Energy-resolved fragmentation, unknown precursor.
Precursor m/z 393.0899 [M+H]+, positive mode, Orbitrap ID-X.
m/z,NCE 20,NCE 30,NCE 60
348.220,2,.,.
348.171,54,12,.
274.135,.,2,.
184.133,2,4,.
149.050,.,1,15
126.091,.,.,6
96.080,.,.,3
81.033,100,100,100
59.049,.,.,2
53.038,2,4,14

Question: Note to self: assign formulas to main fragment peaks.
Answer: 81.033 C5H5O+; 53.038 C4H5+
Question: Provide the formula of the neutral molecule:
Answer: C21H16N2O4S
Question: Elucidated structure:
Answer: COC(=O)c1ccc(C(=O)N(Cc2ccco2)c2nc3ccccc3s2)cc1
